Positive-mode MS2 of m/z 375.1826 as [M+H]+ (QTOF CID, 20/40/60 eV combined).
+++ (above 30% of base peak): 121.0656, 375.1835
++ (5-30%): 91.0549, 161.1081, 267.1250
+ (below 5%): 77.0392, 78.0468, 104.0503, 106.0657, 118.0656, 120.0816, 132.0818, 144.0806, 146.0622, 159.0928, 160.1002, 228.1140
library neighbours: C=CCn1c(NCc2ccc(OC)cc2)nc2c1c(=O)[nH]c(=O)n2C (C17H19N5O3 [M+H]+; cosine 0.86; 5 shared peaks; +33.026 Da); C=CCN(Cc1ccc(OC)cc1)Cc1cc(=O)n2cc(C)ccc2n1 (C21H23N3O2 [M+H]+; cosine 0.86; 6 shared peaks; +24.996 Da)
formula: C22H22N4O2
diagnostic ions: 121.0656 = methoxybenzyl; 91.0549 = benzyl/tropylium; 77.0392 = phenyl
smiles: COc1ccc(Cc2nc(C#N)c(N3CCN(c4ccccc4)CC3)o2)cc1
